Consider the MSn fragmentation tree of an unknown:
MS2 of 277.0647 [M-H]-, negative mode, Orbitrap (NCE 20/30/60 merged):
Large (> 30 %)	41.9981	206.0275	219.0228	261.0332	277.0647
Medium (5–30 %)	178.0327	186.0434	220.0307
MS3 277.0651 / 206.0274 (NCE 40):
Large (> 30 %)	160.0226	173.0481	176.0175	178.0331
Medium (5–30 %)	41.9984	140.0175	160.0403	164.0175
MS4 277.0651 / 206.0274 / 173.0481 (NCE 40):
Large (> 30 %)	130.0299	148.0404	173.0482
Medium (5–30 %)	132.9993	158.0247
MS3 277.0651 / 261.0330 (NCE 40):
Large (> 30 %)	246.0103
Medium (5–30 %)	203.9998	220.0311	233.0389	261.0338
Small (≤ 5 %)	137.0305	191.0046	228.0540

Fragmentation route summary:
C13H13N2O3S-, minus C3H5NO gives C10H8NO2S-, minus HS gives C10H7NO2-
C13H13N2O3S-, minus CH4 gives C12H9N2O3S-
formula: C13H14N2O3S
smiles: CC1(O)CN(C(=O)c2ccc3c(c2)NC(=O)CS3)C1
